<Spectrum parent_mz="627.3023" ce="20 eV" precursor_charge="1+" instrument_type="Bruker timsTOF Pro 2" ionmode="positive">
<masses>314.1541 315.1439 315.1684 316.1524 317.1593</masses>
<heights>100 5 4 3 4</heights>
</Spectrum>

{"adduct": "[2M+H]+", "formula": "C14H23N3O3S"}
